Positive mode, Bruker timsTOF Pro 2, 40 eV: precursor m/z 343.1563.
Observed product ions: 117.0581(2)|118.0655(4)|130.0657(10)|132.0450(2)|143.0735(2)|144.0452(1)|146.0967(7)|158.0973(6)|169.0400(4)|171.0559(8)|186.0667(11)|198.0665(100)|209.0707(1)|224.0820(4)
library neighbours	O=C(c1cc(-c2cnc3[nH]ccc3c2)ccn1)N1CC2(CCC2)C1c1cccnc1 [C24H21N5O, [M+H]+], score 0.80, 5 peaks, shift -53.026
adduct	[M+H]+
formula	C21H18N4O
fragments	224.0820 C13H10N3O+; 198.0665 C11H8N3O+; 186.0667 C10H8N3O+; 171.0559 C10H7N2O+; 169.0400 C10H5N2O+; 158.0973 C11H12N+; 146.0967 C10H12N+; 130.0657 C9H8N+
smiles	c1cncc(C2N(c3ncnc4c3oc3ccccc34)CC23CCC3)c1
